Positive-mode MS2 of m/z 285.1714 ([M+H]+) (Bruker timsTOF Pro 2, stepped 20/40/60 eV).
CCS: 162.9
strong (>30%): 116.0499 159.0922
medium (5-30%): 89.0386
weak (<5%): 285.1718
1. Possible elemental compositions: C8H22ClFN8 (+0.4 ppm), C16H20N4O (+1.5 ppm), C12H26ClFN2O2 (-9.0 ppm); 17 CHNOPSFCl formulas within 10 ppm
2. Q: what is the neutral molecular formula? C16H20N4O
3. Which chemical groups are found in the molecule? tertiary amine; nitrile; benzene ring
4. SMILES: CN(Cc1cccc(C#N)c1)Cc1nnc(C(C)(C)C)o1
